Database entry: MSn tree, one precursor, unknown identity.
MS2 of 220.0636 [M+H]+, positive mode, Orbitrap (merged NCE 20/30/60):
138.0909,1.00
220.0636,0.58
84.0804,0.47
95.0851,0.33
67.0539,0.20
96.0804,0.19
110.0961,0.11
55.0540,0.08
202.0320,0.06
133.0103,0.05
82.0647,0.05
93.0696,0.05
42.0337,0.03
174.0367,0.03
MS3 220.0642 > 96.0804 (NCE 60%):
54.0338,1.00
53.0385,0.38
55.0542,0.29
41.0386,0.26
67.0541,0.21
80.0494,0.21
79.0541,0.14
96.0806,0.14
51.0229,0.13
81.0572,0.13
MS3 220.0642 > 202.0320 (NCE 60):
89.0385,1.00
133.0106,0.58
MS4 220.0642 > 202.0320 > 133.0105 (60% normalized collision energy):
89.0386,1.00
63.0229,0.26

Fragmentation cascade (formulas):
C8H14NO4S+ -(C2H4O4S)-> C6H10N+
Question: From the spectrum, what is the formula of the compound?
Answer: C8H13NO4S
Question: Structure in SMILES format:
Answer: CC12CCCN1S(=O)(=O)C(C(=O)O)C2
